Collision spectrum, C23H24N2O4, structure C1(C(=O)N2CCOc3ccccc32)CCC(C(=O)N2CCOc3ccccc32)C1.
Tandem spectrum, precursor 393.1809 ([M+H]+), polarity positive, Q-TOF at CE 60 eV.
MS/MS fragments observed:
95.050=8 C6H7O+
106.066=41 C7H8N+
120.045=13 C7H6NO+
134.061=100 C8H8NO+
136.077=69 C8H10NO+
162.056=16 C9H8NO2+
202.123=13 C13H16NO+
230.119=10 C14H16NO2+
